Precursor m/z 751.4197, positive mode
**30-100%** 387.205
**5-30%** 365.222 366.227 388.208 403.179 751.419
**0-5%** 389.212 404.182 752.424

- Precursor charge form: [2M+Na]+
- Formula: C23H28N2O2
- Composition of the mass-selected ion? C46H56N4NaO4+
- Which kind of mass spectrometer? Bruker timsTOF Pro 2
- Which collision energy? 20 eV
- Collision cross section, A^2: 269.6
